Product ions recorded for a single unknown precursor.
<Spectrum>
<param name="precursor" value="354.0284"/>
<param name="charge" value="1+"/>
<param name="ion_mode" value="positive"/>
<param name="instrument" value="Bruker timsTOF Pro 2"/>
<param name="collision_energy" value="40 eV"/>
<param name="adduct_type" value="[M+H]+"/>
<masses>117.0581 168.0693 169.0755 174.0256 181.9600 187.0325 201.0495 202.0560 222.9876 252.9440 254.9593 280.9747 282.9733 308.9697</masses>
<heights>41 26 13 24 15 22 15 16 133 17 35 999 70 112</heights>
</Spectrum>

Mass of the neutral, [M+H]+ basis: 354.0284 - 1.0073 = 353.0211 Da
Elemental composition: C14H16BrN3OS, +3.9 ppm, RDBE 8.
Peak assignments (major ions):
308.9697 C12H10BrN2OS+, loss of dimethylamine or ethylamine (C2H7N)
280.9747 C11H10BrN2S+, loss of C3H7NO
254.9593 C9H8BrN2S+, loss of C5H9NO
222.9876 C9H8BrN2+, loss of C5H9NOS
Parts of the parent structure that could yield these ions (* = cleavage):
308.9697 *C(=O)C(C)Sc1nccn1-c1ccc(Br)cc1
280.9747 *C(C)Sc1nccn1-c1ccc(Br)cc1
254.9593 *Sc1nccn1-c1ccc(Br)cc1
222.9876 *c1nccn1-c1ccc(Br)cc1
Structure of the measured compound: 2-{[1-(4-bromophenyl)-1H-imidazol-2-yl]sulfanyl}-N,N-dimethylpropanamide, C14H16BrN3OS, CC(Sc1nccn1-c1ccc(Br)cc1)C(=O)N(C)C.
